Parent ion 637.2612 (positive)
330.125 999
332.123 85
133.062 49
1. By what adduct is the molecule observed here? [2M+Na]+
2. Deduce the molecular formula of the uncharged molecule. C15H21N3O2S
3. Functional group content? sulfonamide; benzene ring; pyrazole
4. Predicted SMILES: CCc1ccc(S(=O)(=O)Nc2cc(C)n(C)n2)cc1CC
5. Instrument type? Bruker timsTOF Pro 2
6. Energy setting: 40 eV
7. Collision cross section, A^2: 253.0
